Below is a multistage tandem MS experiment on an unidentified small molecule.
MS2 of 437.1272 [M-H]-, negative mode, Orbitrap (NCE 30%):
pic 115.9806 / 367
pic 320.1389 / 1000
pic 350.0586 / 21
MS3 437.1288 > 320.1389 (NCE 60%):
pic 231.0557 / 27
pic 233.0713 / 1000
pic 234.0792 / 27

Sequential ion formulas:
C22H21N4O4S- -(C3H3NO2S)-> C19H18N3O2-
{"formula": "C22H22N4O4S", "smiles": "O=C1Nc2ccc(CN3C(=O)CSC3=O)cc2C1=Cc1cc(CN2CCOCC2)c[nH]1"}
